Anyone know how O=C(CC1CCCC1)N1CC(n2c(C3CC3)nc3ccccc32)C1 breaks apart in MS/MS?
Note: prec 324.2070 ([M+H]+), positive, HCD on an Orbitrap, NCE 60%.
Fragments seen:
55.0540:242[C4H7+] 56.0492:999[C3H6N+] 83.0852:533[C6H11+] 111.0802:33[C7H11O+] 131.0599:98[C8H7N2+] 159.0915:221[C10H11N2+] 169.0761:27[C11H9N2+] 185.1073:72[C12H13N2+]
